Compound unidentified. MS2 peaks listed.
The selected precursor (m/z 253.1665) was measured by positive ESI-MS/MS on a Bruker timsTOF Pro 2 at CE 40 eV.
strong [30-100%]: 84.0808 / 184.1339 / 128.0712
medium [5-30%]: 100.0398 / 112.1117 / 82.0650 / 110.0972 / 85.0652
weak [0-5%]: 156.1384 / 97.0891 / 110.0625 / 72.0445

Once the [M+H]+ adduct is accounted for, M = 253.1665 - 1.0073 = 252.1592 Da.
A 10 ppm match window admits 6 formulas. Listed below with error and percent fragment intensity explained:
C9H21FN4O3 -2.2 ppm, 41%
C12H20N4O2 +2.4 ppm, 100%
C10H25N2O3P -4.2 ppm, 40%
C7H21ClN8 +5.8 ppm, 40%
C11H24O6 +7.7 ppm, 0%
Formula C12H20N4O2 matches the most product ion signal (+2.4 ppm, 5 rings plus double bonds).
Major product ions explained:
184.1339 C10H18NO2+, loss of C2H3N3
128.0712 C6H10NO2+, loss of C6H11N3
112.1117 C7H14N+, loss of C5H7N3O2
84.0808 C5H10N+, loss of C7H11N3O2; tetrahydropyridinium (piperidine type)
82.0650 C5H8N+, loss of C7H13N3O2
Likely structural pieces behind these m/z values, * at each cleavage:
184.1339 *CCC(=O)N1CCC(OCC)CC1
128.0712 *OC1CCN(C(*)=O)CC1
84.0808 *C1CCN(*)CC1
82.0650 *C1CCN(*)CC1
Our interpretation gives 1-(4-ethoxypiperidin-1-yl)-3-(1H-1,2,3-triazol-1-yl)propan-1-one (C12H20N4O2): CCOC1CCN(C(=O)CCn2ccnn2)CC1
